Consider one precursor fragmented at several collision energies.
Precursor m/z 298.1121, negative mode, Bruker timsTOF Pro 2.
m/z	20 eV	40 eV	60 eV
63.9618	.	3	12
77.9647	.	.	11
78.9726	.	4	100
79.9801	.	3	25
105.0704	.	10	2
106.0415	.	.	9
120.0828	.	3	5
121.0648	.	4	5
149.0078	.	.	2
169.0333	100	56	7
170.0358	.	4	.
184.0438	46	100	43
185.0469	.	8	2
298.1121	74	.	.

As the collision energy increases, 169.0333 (C8H9O2S-) gives way to 78.9726 (HNO2S-) as the dominant ion.
Q: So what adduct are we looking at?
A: [M-H]-
Q: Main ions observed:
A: 184.0438 C8H10NO2S-, 169.0333 C8H9O2S-, 105.0704 C8H9-, 79.9801 H2NO2S-, 78.9726 HNO2S-, 77.9647 NO2S-, 63.9618 O2S-
Q: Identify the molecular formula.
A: C14H21NO4S
Q: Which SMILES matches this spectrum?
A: CCc1ccccc1S(=O)(=O)NC(CC(C)C)C(=O)O
